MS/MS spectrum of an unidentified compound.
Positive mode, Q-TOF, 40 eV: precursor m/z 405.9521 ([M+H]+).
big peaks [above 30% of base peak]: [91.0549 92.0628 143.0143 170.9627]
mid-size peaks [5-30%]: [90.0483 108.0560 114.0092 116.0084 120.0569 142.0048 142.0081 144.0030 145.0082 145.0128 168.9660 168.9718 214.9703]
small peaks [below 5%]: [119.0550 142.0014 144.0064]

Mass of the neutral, [M+H]+ basis: 405.9521 - 1.0073 = 404.9448 Da
Elemental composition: C14H13BrClNO4S, +2.7 ppm, RDBE 8.
Taking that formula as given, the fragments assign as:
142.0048 C6H5ClNO+, loss of C8H9BrO3S
114.0092 C5H5ClN+, loss of C9H9BrO4S
92.0628 C7H8+, loss of C7H6BrClNO4S
91.0549 C7H7+, loss of C7H7BrClNO4S
Cleavage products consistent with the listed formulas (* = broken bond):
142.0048 *Nc1cc(Cl)ccc1O
Solution: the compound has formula C14H13BrClNO4S and SMILES COc1cc(C)c(Br)cc1S(=O)(=O)Nc1cc(Cl)ccc1O.
